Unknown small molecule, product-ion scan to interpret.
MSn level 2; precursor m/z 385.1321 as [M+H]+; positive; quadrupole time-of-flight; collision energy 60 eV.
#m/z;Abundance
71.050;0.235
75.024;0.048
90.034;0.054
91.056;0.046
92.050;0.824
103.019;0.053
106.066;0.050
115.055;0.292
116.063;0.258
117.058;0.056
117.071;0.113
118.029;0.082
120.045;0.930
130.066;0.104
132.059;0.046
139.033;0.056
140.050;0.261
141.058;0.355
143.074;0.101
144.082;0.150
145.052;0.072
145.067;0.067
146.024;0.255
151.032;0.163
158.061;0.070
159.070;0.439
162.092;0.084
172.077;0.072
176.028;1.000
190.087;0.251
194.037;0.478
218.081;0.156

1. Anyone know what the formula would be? C21H21ClN2O3
2. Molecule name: N-[3-(7-chloro-1,2,3,4-tetrahydroisoquinoline-2-carbonyl)phenyl]oxolane-2-carboxamide
3. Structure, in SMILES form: c12ccc(Cl)cc1CN(C(=O)c1cccc(NC(=O)C3CCCO3)c1)CC2
